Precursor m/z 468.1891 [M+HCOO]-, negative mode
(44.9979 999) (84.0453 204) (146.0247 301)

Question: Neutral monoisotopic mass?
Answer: 423.1907
Question: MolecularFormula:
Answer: C22H25N5O4
Question: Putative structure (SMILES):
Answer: CN1C(=O)CC(CNC(=O)CCCN2C(=O)c3ccccc3C2=O)C1c1nccn1C
Question: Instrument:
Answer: Orbitrap ID-X
Question: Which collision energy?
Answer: 20% (normalized)
